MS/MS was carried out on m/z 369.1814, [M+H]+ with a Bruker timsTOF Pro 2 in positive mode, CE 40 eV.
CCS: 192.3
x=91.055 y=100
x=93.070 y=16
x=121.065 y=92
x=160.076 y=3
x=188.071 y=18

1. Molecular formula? C21H24N2O4
2. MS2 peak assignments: 188.071 C11H10NO2+; 121.065 C8H9O+; 91.055 C7H7+
3. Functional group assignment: amide, lactam, alcohol, methoxy, benzene ring
4. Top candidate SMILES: COc1ccccc1CN(CCO)C(=O)c1ccc2c(c1)NC(=O)C2(C)C
